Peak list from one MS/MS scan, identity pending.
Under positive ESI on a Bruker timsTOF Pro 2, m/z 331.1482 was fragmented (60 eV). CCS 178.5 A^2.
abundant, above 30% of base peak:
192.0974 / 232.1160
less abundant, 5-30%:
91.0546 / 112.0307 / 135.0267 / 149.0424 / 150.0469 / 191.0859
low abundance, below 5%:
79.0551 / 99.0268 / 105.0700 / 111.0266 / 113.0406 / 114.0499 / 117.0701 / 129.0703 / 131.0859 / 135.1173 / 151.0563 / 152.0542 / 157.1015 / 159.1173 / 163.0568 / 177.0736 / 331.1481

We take [M+H]+, so the intact neutral weighs 331.1482 - 1.0073 = 330.1409 Da.
Candidates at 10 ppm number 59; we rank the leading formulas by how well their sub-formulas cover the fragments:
C18H22N2O2S +2.2 ppm, 94%
C15H23FN2O3S -1.3 ppm, 91%
C10H18N8O5 +2.7 ppm, 82%
C8H20F2N8O2S +3.4 ppm, 78%
Fragments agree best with C18H22N2O2S, which has 9 rings plus double bonds and a +2.2 ppm error.
Observed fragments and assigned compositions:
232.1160 C14H18NS+, loss of C4H5NO2
135.1173 C10H15+, loss of C8H8N2O2S
79.0551 C6H7+, loss of C12H16N2O2S
ID: O=C1CCC(=O)N1Cc1nc(C23CC4CC(CC(C4)C2)C3)cs1  FORMULA: C18H22N2O2S
